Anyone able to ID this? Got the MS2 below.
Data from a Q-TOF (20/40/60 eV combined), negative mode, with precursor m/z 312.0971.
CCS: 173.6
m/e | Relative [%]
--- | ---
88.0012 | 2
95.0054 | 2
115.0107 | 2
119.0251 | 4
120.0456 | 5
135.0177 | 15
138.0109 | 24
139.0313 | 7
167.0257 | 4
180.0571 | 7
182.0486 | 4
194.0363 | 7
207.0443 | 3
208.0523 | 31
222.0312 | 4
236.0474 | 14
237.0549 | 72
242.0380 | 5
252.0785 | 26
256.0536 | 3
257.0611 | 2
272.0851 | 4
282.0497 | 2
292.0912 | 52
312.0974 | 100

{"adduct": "[M-H]-", "formula": "C14H14F3N3O2", "smiles": "COc1ccc(C(C)NC(=O)c2nc[nH]c2C(F)(F)F)cc1"}
